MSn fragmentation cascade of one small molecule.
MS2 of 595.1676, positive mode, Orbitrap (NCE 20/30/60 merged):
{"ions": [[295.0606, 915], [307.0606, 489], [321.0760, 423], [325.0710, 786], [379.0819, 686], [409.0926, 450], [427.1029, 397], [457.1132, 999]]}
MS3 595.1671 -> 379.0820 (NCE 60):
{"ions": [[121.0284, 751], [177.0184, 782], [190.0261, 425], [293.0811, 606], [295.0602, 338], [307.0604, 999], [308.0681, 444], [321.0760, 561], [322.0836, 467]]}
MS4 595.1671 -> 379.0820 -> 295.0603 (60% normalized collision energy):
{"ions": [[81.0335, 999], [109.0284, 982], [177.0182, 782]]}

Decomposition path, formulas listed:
C27H31O15+ -(C6H16O8)-> C21H15O7+ -(C4H4O2)-> C17H11O5+
adduct	[M+H]+
formula	C27H30O15
class	Flavonoids / Flavonoid glycosides
np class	Shikimates and Phenylpropanoids / Flavonoids / Flavones
smiles	O=c1cc(-c2ccc(O)cc2)oc2c(C3OC(CO)C(O)C(O)C3O)c(O)c(C3OC(CO)C(O)C(O)C3O)c(O)c12
name	Vicenin 2
reported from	Passiflora incarnata, Citrus reticulata and 83 more
